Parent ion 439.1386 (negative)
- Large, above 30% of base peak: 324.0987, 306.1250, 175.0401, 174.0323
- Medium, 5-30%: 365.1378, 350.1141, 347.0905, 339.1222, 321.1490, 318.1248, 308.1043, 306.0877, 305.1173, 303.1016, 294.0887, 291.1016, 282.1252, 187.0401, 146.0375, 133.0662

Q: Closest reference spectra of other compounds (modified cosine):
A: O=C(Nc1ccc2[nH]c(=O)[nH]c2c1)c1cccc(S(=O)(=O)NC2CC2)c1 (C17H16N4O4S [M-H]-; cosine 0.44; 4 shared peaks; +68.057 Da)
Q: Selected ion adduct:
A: [M-H]-
Q: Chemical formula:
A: C24H24O8
Q: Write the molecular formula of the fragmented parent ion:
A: C24H23O8-
Q: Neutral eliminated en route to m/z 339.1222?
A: C4H4O3
Q: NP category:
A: Polyketides > Aromatic polyketides
Q: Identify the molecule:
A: Auranticin A
Q: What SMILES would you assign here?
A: CC=C(C)c1cc(OC)c(C)c2c1Oc1c(CO)c(O)cc(C(C)=CC(=O)O)c1C(=O)O2
Q: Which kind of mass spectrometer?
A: Orbitrap ID-X
Q: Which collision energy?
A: NCE 45%
